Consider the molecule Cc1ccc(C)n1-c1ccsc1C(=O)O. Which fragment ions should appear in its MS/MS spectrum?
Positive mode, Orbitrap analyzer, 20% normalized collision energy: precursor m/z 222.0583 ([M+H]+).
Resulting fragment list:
M/Z | int
:-: | :-:
176.053 | 11
189.024 | 5
204.048 | 100
222.059 | 44
